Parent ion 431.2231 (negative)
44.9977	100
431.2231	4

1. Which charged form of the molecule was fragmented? [M+HCOO]-
2. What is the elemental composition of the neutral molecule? C19H34N2O4S
3. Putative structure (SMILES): O1CCN(C(=O)C2CC(O)(CCC(C)(C)C)C2)CC12CCS(=N)(=O)CC2
4. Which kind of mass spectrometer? Orbitrap ID-X
5. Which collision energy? merged NCE 15/20/60
